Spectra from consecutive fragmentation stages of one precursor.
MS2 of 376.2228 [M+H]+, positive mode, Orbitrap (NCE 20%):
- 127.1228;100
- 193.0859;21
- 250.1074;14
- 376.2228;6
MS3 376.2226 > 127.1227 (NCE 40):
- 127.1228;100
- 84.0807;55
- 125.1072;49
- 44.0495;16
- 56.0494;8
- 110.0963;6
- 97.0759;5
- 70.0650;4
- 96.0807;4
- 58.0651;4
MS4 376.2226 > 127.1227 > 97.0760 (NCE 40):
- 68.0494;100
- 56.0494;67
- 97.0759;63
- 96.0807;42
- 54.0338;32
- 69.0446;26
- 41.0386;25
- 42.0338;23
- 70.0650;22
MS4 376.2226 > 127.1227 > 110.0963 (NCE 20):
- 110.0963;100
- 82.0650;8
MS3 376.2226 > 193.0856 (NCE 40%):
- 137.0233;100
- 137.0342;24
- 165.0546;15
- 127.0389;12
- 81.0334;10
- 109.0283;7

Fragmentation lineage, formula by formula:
C20H30N3O4+ -(C13H15NO4)-> C7H15N2+ -(C2H6)-> C5H9N2+
C20H30N3O4+ -(C13H15NO4)-> C7H15N2+ -(H3N)-> C7H12N+
C20H30N3O4+ -(C9H17N3O)-> C11H13O3+
FORMULA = C20H29N3O4
SMILES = CCOc1ccc(C(=O)NCC(=O)N2CCN3CCCC3C2)cc1OCC
NAME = 3,4-diethoxy-N-(2-{octahydropyrrolo[1,2-a]pyrazin-2-yl}-2-oxoethyl)benzamide
